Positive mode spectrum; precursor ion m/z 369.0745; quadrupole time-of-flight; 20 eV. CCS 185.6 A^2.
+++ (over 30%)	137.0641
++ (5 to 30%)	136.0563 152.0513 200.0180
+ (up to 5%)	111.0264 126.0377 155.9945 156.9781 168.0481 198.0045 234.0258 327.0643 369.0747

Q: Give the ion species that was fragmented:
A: [M+H]+
Q: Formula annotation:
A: C16H17FN2O3S2
Q: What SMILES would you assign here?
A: CC(=O)NCCc1ccc(S(=O)(=O)N2CCc3cc(F)ccc32)s1
